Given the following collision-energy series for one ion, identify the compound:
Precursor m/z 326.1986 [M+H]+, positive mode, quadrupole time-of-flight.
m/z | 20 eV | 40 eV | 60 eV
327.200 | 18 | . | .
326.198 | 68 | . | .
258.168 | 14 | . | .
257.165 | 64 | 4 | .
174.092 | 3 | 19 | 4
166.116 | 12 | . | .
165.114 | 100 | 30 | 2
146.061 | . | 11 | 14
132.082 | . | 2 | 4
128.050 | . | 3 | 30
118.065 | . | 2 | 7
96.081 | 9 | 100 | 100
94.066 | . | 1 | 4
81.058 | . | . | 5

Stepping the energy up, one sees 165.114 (C8H13N4+) lose its lead to 96.081 (C6H10N+).
Major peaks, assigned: 257.165 C16H21N2O+, 174.092 C11H12NO+, 165.114 C8H13N4+, 146.061 C9H8NO+, 128.050 C9H6N+, 96.081 C6H10N+. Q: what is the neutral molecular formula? C18H23N5O. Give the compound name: 1-(2,3-dihydro-1H-indol-1-yl)-3-{2-[(1H-1,2,4-triazol-1-yl)methyl]pyrrolidin-1-yl}propan-1-one. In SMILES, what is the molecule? O=C(CCN1CCCC1Cn1cncn1)N1CCc2ccccc21.
